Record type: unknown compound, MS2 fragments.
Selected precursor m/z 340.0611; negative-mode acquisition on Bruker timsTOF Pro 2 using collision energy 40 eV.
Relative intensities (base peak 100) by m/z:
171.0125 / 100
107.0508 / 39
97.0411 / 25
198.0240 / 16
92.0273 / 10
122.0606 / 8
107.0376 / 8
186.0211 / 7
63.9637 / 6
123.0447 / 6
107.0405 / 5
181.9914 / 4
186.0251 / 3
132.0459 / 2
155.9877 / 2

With [M-H]- as the ion type, we get M = 340.0611 + 1.0073 = 341.0684.
Taking C13H15N3O6S from the 96 candidates at 10 ppm (+0.6 ppm error, RDBE 8).
Subformula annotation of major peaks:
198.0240 C8H8NO3S-, loss of C5H6N2O3
171.0125 C7H7O3S-, loss of C6H7N3O3
107.0508 C7H7O-, loss of C6H7N3O5S
97.0411 C4H5N2O-, loss of C9H9NO5S
63.9637 O2S-, loss of C13H14N3O4
Output: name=2-methoxy-4-{[2-(3-methyl-1,2,4-oxadiazol-5-yl)ethyl]sulfamoyl}benzoic acid; formula=C13H15N3O6S; smiles=COc1cc(S(=O)(=O)NCCc2nc(C)no2)ccc1C(=O)O
